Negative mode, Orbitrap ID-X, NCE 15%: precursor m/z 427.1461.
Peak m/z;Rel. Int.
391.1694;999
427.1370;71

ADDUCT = [M+Cl]-
CANDIDATE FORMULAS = C15H26ClF5N4 (+0.2 ppm), C20H28N2O4S (-0.7 ppm), C17H26F2N2O6 (+2.1 ppm), C10H24ClF3N10O (-2.1 ppm), C15H31F3N2O2S2 (-3.1 ppm); 59 CHNOPSFCl formulas within 5 ppm
FORMULA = C20H28N2O4S
FRAGMENTS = 391.1694 C20H27N2O4S-
SMILES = Cc1ccc(S(=O)(=O)N(C)C)cc1NC(=O)C12CCC(C)(C(=O)C1)C2(C)C
